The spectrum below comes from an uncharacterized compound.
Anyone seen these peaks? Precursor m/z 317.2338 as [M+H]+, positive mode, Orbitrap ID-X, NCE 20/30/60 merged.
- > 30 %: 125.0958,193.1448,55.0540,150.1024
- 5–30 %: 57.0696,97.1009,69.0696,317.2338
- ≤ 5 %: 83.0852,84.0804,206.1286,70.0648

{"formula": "C18H28N4O", "name": "4,6-dimethyl-2-[4-(2,2,3,3-tetramethylcyclopropanecarbonyl)piperazin-1-yl]pyrimidine", "smiles": "Cc1cc(C)nc(N2CCN(C(=O)C3C(C)(C)C3(C)C)CC2)n1"}
